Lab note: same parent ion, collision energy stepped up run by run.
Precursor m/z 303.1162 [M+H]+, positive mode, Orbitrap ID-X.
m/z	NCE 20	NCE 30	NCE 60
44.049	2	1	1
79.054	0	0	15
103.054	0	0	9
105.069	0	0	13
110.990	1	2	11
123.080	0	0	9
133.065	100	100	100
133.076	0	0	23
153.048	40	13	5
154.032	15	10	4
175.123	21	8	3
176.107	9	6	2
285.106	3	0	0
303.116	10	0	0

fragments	175.123 C11H15N2+; 154.032 C7H8NOS+; 153.048 C7H9N2S+; 133.076 C8H9N2+; 133.065 C9H9O+; 110.990 C5H3OS+; 105.069 C8H9+; 79.054 C6H7+
formula	C16H18N2O2S
smiles	CCc1ccc(C(=O)NCCNC(=O)c2cccs2)cc1
